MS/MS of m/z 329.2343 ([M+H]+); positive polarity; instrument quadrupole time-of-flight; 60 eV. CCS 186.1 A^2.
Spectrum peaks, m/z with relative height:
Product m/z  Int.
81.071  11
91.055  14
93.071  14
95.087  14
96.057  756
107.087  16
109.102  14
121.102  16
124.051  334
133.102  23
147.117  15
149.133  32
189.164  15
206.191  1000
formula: C19H28N4O
smiles: O=C(CCc1nnc[nH]1)N1CCC2(CC1)C1CC3CC(C1)CC2C3
name: 1-{spiro[adamantane-2,4'-piperidin]-1'-yl}-3-(4H-1,2,4-triazol-3-yl)propan-1-one
